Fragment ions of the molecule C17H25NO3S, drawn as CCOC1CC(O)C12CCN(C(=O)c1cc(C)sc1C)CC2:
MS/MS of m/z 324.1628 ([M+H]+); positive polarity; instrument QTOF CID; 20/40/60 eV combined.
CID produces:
139.0219|1.00
324.1632|0.22
111.0265|0.13
141.0186|0.05
77.0387|0.05
67.0543|0.03
